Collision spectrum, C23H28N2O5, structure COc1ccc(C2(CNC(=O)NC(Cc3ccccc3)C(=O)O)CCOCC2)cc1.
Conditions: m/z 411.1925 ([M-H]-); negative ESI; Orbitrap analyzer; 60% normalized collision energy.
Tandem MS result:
[72.0082, 35];[91.0543, 5];[147.0437, 100];[164.0700, 49]
